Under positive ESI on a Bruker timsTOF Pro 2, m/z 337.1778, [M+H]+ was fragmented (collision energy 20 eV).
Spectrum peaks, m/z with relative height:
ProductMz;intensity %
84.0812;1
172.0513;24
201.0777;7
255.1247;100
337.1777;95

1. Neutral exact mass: 336.1699
2. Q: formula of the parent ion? C18H21N6O+
3. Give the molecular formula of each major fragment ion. 255.1247 C14H15N4O+, 201.0777 C10H9N4O+, 172.0513 C9H6N3O+
4. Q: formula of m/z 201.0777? C10H9N4O+
5. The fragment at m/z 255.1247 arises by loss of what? C4H6N2
6. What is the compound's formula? C18H20N6O
7. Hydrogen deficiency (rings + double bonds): 12
8. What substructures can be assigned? amide; benzene ring; piperidine; pyrazole
9. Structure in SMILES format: Cc1cnn(C2CCCN(C(=O)c3cnn(-c4ccccc4)n3)C2)c1
